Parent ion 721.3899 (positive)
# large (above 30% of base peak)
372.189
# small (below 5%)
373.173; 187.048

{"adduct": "[2M+Na]+", "formula": "C18H27N3O4", "precursor_ion": "C36H54N6NaO8+", "fragments": "372.189 C18H27N3NaO4+", "smiles": "COc1ccc(C)nc1NC(=O)N1CCOCC1CC1CCOCC1", "instrument": "Bruker timsTOF Pro 2", "collision_energy": "40 eV", "ccs": "262.5"}
